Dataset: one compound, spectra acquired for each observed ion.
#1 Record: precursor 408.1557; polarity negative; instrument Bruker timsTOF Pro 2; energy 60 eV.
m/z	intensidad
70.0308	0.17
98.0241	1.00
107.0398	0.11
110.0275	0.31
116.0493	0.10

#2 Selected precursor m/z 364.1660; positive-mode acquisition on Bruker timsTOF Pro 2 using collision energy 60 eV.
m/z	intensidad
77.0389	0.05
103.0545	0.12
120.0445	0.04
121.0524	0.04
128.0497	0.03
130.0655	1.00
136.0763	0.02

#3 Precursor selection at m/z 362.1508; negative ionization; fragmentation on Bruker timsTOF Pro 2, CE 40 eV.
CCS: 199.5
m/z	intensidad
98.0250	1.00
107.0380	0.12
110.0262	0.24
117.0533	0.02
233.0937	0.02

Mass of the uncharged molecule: 363.1575 from 408.1557 as [M+HCOO]-, 363.1587 from 364.1660 as [M+H]+, 363.1581 from 362.1508 as [M-H]-.
Formula: C21H21N3O3
Fragments: from the [M+H]+ precursor, 130.0655 C9H8N+; 128.0497 C9H6N+; 121.0524 C7H7NO+; 120.0445 C7H6NO+; 77.0389 C6H5+
Smiles: COc1ccccc1N1CC(C(=O)NCc2cc3ccccc3[nH]2)CC1=O
